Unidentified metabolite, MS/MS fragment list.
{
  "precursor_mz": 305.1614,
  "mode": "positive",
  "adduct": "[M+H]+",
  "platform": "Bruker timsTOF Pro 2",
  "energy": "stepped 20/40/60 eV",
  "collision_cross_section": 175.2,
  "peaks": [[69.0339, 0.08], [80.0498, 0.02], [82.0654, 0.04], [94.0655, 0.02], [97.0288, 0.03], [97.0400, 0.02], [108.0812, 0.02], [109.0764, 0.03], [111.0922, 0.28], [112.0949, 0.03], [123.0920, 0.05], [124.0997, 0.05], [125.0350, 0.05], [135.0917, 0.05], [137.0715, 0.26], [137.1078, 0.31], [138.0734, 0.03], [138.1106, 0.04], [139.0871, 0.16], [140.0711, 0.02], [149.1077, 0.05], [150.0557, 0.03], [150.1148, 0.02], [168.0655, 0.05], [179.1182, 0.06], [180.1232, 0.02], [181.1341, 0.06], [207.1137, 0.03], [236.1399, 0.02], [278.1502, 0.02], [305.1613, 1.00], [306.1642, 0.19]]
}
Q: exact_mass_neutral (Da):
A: 304.1535
Q: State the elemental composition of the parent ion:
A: C15H21N4O3+
Q: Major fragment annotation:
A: 137.1078 C8H13N2+; 137.0715 C7H9N2O+; 111.0922 C6H11N2+
Q: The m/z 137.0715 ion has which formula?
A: C7H9N2O+
Q: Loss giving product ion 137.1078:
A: C7H8N2O3
Q: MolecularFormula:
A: C15H20N4O3
Q: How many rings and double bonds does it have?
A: 8
Q: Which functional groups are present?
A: amide, pyrazole
Q: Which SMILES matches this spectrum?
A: Cc1nn(C)c(C)c1C1OCCC1C(=O)Nc1cnoc1C
